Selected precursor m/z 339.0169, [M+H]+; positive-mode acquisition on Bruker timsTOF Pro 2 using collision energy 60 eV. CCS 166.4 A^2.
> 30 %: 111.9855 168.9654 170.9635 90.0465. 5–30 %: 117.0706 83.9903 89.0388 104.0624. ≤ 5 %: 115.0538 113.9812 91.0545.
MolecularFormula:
C14H15BrN2OS
Assign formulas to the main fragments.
117.0706 C9H9+, 111.9855 C4H2NOS+, 83.9903 C3H2NS+
Assigned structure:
CC(C)(CNC(=O)c1cscn1)c1ccc(Br)cc1
